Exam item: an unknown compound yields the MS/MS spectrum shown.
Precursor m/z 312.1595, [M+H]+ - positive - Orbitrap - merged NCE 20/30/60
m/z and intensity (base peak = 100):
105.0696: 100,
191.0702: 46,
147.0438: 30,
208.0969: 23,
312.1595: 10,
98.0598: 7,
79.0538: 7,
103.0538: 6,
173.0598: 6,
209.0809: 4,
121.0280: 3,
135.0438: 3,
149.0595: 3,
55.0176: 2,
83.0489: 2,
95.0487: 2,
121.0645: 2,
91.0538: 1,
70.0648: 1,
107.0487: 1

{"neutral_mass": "311.1521", "precursor_ion": "C19H22NO3+", "fragments": "208.0969 C11H14NO3+, 191.0702 C11H11O3+, 147.0438 C9H7O2+, 105.0696 C8H9+, 98.0598 C5H8NO+", "formula": "C19H21NO3", "rdbe": "10", "groups": "amide, benzene ring", "smiles": "CC(NC(=O)CCC1COc2ccccc2O1)c1ccccc1", "name": "3-(2,3-dihydro-1,4-benzodioxin-2-yl)-N-(1-phenylethyl)propanamide"}
